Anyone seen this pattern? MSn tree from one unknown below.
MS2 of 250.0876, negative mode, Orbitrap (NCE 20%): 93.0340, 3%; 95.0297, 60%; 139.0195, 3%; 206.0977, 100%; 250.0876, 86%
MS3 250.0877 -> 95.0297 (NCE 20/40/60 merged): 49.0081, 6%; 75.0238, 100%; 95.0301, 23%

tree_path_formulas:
C13H13FNO3- -(C7H9NO3)-> C6H4F-
adduct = [M-H]-
formula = C13H14FNO3
smiles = O=C(O)C1CCCN(C(=O)c2ccccc2F)C1
